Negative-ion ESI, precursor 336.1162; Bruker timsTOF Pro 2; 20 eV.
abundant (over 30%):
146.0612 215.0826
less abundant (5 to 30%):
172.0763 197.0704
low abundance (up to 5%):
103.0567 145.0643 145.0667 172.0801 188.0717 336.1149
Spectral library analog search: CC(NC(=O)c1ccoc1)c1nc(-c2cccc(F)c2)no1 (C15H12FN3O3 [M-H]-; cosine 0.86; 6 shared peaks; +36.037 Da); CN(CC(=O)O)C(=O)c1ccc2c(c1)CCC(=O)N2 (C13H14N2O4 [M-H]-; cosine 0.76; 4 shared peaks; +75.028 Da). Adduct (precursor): [M-H]-. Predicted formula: C19H16FN3O2. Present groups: amide; benzene ring; aryl fluoride. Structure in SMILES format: C=Cc1ccc(C(=O)NC(C)c2nc(-c3cccc(F)c3)no2)cc1.
